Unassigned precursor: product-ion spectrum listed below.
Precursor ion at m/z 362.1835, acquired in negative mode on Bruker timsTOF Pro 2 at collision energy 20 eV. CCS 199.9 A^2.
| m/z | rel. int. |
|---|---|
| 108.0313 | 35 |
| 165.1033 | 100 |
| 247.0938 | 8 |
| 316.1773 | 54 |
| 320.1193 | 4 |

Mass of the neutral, [M+HCOO]- basis: 362.1835 - 44.9982 = 317.1853 Da
Against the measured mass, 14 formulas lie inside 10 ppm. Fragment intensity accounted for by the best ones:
C16H23N5O2 +0.4 ppm, 98%
C11H24ClN9 +3.1 ppm, 94%
C13H24FN5O3 -3.2 ppm, 98%
Equal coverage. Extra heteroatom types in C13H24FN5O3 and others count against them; C16H23N5O2 stands (+0.4 ppm, RDBE 8).
Main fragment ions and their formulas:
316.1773 C16H22N5O2-, loss of formic acid from the adduct (CH2O2)
165.1033 C9H13N2O-, loss of C8H11N3O3
Fragment-to-structure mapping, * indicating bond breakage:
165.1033 *Nc1ccc(OCC(C)C)nc1
Structure: c1(NC(=O)NCc2cnn(C)c2C)ccc(OCC(C)C)nc1 (C16H23N5O2).
